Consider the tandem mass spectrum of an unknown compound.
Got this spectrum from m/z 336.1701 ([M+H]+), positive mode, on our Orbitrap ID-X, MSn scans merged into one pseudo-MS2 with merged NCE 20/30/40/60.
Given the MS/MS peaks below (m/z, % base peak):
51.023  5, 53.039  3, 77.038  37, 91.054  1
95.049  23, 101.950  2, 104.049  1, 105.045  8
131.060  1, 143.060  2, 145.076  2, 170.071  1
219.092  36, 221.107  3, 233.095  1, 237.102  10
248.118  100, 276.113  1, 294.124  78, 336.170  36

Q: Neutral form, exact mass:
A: 335.1634
Q: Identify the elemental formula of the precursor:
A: C20H22N3O2+
Q: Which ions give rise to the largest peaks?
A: 294.124 C17H16N3O2+, 248.118 C16H14N3+, 77.038 C6H5+
Q: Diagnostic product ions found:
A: 77.038 = phenyl
Q: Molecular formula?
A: C20H21N3O2
Q: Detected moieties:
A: ester, benzene ring, pyrimidine
Q: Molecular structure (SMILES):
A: Cc1ccc2nc(NCC(=O)OC(C)C)nc(-c3ccccc3)c2c1
